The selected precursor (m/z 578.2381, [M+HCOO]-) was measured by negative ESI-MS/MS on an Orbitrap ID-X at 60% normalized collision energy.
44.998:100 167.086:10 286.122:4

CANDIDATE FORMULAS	C26H44ClNO4S2 (-0.2 ppm), C30H30F3N5O (-0.7 ppm), C29H34F3NO5 (+1.9 ppm), C20H39F3N5O4PS (-2.5 ppm); 139 CHNOPSFCl formulas within 5 ppm
FORMULA	C30H30F3N5O
NAME	ILK-IN-2
SMILES	CNC(=O)CCc1cc(-c2ccc(-c3ccc(C(F)(F)F)cc3)cc2)nn1-c1ccc(N2CCNCC2)cc1
